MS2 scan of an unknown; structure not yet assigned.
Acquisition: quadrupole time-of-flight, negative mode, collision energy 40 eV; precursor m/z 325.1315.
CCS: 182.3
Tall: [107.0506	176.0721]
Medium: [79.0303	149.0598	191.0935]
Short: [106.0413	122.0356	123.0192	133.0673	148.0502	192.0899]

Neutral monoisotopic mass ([M-H]-): 325.1315 + 1.0073 = 326.1388 Da
Of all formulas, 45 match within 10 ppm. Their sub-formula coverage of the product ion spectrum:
C10H18N10OS +0.6 ppm, 100%
C14H19FN4O4 -0.8 ppm, 100%
C15H23N2O4P -2.4 ppm, 100%
C17H18N4O3 +2.7 ppm, 100%
Candidate C17H18N4O3 preferred (+2.7 ppm, RDBE 11); candidates such as C10H18N10OS achieve the same coverage only with more heteroatom kinds.
Identify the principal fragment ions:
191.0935 C9H11N4O-, loss of C8H6O2
176.0721 C10H10NO2-, loss of C7H7N3O
149.0598 C9H9O2-, loss of C8H8N4O
107.0506 C7H7O-, loss of C10H10N4O2
79.0303 C4H3N2-, loss of C13H14N2O3
The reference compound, Cc1ccc(C(=O)N2CCN(C(=O)c3cnccn3)CC2)c(O)c1, has the formula C17H18N4O3.
